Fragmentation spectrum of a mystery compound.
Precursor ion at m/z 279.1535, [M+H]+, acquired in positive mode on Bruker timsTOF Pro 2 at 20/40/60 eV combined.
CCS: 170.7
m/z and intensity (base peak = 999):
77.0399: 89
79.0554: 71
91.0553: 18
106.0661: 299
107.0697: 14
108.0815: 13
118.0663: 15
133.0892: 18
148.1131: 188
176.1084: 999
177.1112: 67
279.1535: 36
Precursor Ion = C15H23N2OS+
Formula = C15H22N2OS
Groups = amide; aniline nitrogen; thioether; benzene ring
Smiles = Cc1ccc(C(=O)N2CCSCC2)cc1NC(C)C
